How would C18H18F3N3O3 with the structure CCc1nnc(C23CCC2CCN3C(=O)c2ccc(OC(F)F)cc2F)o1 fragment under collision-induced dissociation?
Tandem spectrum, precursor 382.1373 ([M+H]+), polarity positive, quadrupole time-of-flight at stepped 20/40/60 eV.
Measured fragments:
peak(83.030, 2); peak(109.045, 7); peak(111.024, 2); peak(121.077, 3); peak(123.025, 3); peak(139.019, 81); peak(165.103, 5); peak(176.119, 5); peak(177.104, 11); peak(189.016, 100); peak(259.070, 4); peak(284.090, 4); peak(326.112, 15); peak(382.138, 61)
Ion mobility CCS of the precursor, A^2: 186.8
